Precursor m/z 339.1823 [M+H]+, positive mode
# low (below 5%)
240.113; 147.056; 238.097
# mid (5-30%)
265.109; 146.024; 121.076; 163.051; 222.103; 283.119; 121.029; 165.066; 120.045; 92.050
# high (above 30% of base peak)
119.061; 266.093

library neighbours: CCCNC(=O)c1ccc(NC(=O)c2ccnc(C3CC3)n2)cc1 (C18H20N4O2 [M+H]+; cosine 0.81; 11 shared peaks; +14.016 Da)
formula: C19H22N4O2
fragments: 266.093 C15H12N3O2+, 265.109 C15H13N4O+, 146.024 C8H4NO2+, 121.076 C7H9N2+, 119.061 C7H7N2+
name: N-{4-[(butan-2-yl)carbamoyl]phenyl}-2-cyclopropylpyrimidine-4-carboxamide
smiles: CCC(C)NC(=O)c1ccc(NC(=O)c2ccnc(C3CC3)n2)cc1
instrument: Bruker timsTOF Pro 2
collision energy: 40 eV
ccs: 195.3
